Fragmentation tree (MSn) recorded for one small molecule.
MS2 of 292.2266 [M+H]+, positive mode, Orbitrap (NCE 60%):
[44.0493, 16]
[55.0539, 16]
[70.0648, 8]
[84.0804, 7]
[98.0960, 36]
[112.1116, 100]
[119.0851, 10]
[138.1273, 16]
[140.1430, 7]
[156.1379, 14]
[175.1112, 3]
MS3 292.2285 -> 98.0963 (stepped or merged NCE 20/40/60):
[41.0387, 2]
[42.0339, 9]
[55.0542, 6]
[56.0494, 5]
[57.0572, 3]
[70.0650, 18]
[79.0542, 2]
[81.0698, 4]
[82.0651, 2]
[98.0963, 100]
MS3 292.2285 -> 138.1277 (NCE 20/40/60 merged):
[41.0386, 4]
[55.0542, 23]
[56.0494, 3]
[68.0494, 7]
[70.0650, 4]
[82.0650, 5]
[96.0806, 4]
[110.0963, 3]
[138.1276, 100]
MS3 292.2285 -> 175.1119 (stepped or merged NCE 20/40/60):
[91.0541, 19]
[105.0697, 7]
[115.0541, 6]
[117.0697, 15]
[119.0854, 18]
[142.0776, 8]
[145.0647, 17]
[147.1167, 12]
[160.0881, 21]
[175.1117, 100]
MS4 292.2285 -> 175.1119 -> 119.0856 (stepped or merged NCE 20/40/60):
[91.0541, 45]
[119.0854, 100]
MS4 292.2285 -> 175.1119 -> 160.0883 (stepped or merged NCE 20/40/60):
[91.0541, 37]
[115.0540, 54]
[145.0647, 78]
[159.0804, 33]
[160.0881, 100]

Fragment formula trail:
C18H30NO2+ -(C12H18O2)-> C6H12N+
C18H30NO2+ -(C9H14O2)-> C9H16N+
C18H30NO2+ -(C6H15NO)-> C12H15O+ -(C3H4O)-> C9H11+
C18H30NO2+ -(C6H15NO)-> C12H15O+ -(CH3)-> C11H12O+
FORMULA	C18H29NO2
SMILES	Cc1cc(C)c(C)c(OCC(O)CN2CCCCC2C)c1
